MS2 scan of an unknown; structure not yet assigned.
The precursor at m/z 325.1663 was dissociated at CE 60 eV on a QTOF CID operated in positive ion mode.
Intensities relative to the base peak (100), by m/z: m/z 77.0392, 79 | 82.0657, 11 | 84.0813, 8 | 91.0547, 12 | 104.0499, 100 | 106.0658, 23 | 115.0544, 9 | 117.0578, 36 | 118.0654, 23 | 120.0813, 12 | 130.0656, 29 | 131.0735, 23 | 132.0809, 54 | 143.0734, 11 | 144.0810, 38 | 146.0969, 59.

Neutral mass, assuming [M+H]+: 325.1663 - 1.0073 = 324.1590 Da.
Mass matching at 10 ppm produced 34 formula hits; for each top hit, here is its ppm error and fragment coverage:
C11H20N10S -0.9 ppm, 100%
C18H20N4O2 +1.2 ppm, 100%
C13H21ClN8 +3.9 ppm, 100%
C16H19F3N4 +8.8 ppm, 100%
C14H16N10 +9.5 ppm, 100%
The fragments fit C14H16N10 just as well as C18H20N4O2, but the true formula is C18H20N4O2 (+1.2 ppm, RDBE 11).
Consistent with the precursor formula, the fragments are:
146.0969 C10H12N+, loss of C8H9N3O2
144.0810 C10H10N+, loss of C8H11N3O2
132.0809 C9H10N+, loss of C9H11N3O2
104.0499 C7H6N+, loss of C11H15N3O2
77.0392 C6H5+, loss of C12H16N4O2; phenyl
It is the C18H20N4O2 compound drawn as c1ccc(N2CCCN(Cc3nc(-c4ccoc4)no3)CC2)cc1.
